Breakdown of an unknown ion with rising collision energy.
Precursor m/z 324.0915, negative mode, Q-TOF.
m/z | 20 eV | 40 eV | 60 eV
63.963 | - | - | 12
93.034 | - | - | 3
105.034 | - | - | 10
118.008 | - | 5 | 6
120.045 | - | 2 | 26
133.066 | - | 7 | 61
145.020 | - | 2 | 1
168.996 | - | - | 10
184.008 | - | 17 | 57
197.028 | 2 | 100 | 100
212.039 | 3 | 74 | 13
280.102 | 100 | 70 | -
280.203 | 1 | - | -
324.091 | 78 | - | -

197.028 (C9H9O3S-) becomes the base peak at high energy, while 280.102 (C14H18NO3S-) holds that role at low energy.
Adduct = [M-H]-
Fragments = 280.102 C14H18NO3S-, 212.039 C9H10NO3S-, 197.028 C9H9O3S-, 184.008 C7H6NO3S-, 133.066 C9H9O-, 105.034 C7H5O-, 63.963 O2S-
Formula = C15H19NO5S
Smiles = CC1(C(=O)O)CCN(S(=O)(=O)c2ccc3c(c2)CCCO3)C1
